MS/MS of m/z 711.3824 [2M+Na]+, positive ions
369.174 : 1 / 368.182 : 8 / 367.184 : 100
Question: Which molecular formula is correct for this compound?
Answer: C17H24N6O2
Question: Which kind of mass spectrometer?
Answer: Bruker timsTOF Pro 2
Question: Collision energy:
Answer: 20/40/60 eV combined
Question: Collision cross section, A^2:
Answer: 272.3
